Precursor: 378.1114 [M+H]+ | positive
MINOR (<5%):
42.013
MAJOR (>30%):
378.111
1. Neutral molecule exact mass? 377.1043
2. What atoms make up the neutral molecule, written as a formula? C20H16ClN5O
3. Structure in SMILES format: O=C1CCCC2=C1C(c1ccccc1Cl)N1NC(c3ccncc3)=NC1=N2
4. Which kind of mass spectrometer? Orbitrap ID-X
5. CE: NCE 15
